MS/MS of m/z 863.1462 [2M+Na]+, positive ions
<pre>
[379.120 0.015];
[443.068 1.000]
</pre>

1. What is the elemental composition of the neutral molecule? C22H16N2O5S
2. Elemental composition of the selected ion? C44H32N4NaO10S2+
3. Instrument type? Bruker timsTOF Pro 2
4. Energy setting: 40 eV
5. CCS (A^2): 281.4
